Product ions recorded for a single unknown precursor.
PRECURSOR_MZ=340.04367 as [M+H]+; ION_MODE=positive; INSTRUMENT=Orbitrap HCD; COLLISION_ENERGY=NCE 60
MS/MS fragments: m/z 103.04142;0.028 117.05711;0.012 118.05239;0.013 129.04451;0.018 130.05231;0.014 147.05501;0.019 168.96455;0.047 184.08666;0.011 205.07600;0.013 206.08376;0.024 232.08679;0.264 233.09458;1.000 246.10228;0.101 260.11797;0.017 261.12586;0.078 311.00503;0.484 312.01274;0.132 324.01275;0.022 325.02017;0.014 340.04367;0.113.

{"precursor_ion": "C17H15BrN3+", "fragments": "312.01274 C15H11BrN3+; 311.00503 C15H10BrN3+; 261.12586 C17H15N3+; 246.10228 C16H12N3+; 233.09458 C15H11N3+; 232.08679 C15H10N3+", "neutral_losses": "C2H4 (ethylene) to 312.01274; Br (a bromine radical) to 261.12586", "formula": "C17H14BrN3", "rdbe": "12", "groups": "benzene ring, imidazole, aryl bromide", "smiles": "CCn1c2ccccc2n2cc(-c3ccc(Br)cc3)nc12"}
